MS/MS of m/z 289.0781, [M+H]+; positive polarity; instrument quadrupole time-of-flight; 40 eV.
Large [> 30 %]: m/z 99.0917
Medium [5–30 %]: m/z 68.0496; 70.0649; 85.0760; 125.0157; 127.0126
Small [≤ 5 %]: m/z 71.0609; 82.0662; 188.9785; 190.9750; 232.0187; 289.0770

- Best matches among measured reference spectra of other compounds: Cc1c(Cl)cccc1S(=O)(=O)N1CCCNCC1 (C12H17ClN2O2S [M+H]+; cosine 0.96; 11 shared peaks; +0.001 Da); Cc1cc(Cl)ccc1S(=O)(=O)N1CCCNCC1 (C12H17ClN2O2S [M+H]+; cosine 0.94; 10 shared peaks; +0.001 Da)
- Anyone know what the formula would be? C12H17ClN2O2S
- Elemental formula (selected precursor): C12H18ClN2O2S+
- Which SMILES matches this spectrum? Cc1ccc(Cl)cc1S(=O)(=O)N1CCCNCC1
- Name: 1-(5-chloro-2-methylbenzenesulfonyl)-1,4-diazepane
